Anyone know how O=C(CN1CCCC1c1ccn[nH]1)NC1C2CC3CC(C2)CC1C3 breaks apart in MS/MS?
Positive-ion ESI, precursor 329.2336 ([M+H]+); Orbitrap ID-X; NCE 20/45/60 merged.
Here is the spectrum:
{"mzs": [329.2338, 152.1433, 150.1026, 135.1168, 133.0759, 121.0759, 119.0602, 107.0853, 94.0650, 93.0696, 81.0444, 79.0539], "intensities": [82, 3, 100, 36, 9, 39, 2, 6, 2, 7, 4, 5], "assignment": ["C19H29N4O+", "C10H18N+", "C8H12N3+", "C10H15+", "C8H9N2+", "C7H9N2+", "C7H7N2+", "C8H11+", "C6H8N+", "C7H9+", "C4H5N2+", "C6H7+"]}
